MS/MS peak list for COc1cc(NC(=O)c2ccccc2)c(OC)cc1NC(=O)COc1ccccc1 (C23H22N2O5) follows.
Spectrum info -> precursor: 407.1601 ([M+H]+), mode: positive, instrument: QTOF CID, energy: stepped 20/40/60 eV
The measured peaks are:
tall: 77.0388 [C6H5+] 105.0342 [C7H5O+]
medium: 285.1240 [C16H17N2O3+] 407.1613 [C23H23N2O5+]
short: 302.1271 [C16H18N2O4+]
